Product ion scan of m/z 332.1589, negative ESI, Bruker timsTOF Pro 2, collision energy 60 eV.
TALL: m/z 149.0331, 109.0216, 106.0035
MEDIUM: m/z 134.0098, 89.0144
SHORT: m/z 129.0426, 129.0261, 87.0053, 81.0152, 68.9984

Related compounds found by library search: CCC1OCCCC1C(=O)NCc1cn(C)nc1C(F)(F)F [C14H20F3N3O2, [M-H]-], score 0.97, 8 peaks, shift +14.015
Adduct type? [M-H]-
From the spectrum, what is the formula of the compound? C15H22F3N3O2
Major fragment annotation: 149.0331 C5H4F3N2-; 134.0098 C4HF3N2-; 89.0144 C5HN2-
Proposed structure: CC(C)C1OCCCC1C(=O)NCc1cn(C)nc1C(F)(F)F
